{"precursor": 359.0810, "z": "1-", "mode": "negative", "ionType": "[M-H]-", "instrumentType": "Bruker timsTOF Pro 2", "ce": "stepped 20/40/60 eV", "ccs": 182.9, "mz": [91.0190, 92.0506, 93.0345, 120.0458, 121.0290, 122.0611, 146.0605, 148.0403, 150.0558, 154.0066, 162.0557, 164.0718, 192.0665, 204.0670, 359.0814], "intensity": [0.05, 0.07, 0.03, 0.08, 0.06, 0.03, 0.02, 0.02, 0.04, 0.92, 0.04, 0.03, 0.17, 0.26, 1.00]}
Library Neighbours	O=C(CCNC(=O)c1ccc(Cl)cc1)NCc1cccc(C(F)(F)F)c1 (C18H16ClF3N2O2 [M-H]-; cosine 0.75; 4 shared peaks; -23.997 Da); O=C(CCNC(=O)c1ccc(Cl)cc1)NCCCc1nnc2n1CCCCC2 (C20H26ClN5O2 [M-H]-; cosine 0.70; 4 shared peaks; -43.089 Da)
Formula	C18H17ClN2O4
Groups	amide; benzene ring; aryl chloride
Smiles	O=C(CCNC(=O)c1ccc(Cl)cc1)NCc1ccc2c(c1)OCO2
